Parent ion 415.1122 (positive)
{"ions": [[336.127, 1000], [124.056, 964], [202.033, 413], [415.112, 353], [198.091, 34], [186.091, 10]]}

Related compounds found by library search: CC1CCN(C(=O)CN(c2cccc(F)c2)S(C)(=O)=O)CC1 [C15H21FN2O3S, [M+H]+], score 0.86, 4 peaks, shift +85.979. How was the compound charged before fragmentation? [M+H]+. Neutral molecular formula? C21H19FN2O4S. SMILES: c1cc(Oc2ccccc2)ccc1NC(=O)CN(c1ccccc1F)S(C)(=O)=O. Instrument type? Orbitrap ID-X. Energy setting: NCE 15%.
